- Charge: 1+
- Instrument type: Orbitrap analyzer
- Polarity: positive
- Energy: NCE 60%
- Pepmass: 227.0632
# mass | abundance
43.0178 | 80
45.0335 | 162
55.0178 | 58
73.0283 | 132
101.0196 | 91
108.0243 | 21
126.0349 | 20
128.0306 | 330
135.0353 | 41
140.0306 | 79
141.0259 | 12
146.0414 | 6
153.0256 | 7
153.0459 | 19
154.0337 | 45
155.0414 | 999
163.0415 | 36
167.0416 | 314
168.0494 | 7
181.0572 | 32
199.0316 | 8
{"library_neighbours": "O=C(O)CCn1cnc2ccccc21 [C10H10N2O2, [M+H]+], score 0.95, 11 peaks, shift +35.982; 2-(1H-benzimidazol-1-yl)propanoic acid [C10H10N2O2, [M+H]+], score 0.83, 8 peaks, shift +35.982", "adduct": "[M+H]+", "candidate_formulas": "C11H12FO2P (+0.1 ppm), C5H14N4O2S2 (+0.5 ppm), C10H8F2N2O2 (+2.4 ppm), C13H10N2S (-2.4 ppm), C15H11Cl (+4.4 ppm); 8 CHNOPSFCl formulas within 5 ppm", "formula": "C10H8F2N2O2", "precursor_ion": "C10H9F2N2O2+", "fragments": "167.0416 C8H5F2N2+; 155.0414 C7H5F2N2+; 45.0335 C2H5O+", "neutral_losses": "C2H4O2 (acetic acid) to 167.0416", "groups": "carboxylic acid, benzene ring, imidazole, aryl fluoride", "name": "3-(5,6-difluoro-1H-1,3-benzodiazol-1-yl)propanoic acid", "smiles": "O=C(O)CCn1cnc2cc(F)c(F)cc21"}
